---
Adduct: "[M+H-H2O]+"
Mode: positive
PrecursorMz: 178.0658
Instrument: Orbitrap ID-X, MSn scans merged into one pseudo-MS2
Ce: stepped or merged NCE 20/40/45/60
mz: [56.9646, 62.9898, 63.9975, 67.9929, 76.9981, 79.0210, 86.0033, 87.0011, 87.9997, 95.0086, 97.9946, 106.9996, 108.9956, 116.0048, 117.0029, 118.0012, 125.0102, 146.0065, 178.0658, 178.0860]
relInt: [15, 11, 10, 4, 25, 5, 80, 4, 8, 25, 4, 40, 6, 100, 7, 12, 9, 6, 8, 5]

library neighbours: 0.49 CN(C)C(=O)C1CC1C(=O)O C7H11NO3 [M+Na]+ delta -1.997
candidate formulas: C5H11ClFN5 (+2.0 ppm), C10H10FNO2 (-2.4 ppm), C13H9NO (+3.5 ppm)
formula: C10H10FNO2
precursor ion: C10H9FNO+
rdbe: 6
smiles: O=C(O)c1cc(F)cc2c1CNCC2
